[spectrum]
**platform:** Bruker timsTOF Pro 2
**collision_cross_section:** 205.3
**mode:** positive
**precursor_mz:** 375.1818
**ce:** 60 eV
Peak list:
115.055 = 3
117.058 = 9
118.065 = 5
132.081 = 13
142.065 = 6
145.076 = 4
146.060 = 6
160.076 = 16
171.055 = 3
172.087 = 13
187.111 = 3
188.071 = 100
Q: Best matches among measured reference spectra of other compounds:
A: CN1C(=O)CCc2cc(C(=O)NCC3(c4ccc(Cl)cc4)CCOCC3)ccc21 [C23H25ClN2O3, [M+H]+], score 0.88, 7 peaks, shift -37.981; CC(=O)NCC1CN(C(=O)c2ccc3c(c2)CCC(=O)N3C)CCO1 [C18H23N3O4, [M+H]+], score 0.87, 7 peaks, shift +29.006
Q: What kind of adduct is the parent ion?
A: [M+H]+
Q: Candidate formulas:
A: C22H22N4O2 (+0.7 ppm), C14H26F4N4OS (-4.9 ppm), C11H22N10O5 (-7.9 ppm); 79 CHNOPSFCl formulas within 10 ppm
Q: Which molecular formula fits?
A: C22H22N4O2
Q: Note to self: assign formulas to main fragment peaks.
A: 188.071 C11H10NO2+; 172.087 C10H10N3+; 160.076 C10H10NO+; 132.081 C9H10N+; 117.058 C8H7N+
Q: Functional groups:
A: amide, lactam, benzene ring, pyridine
Q: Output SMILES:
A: CN(C)c1ccc2cc(NC(=O)c3ccc4c(c3)CCC(=O)N4C)ccc2n1
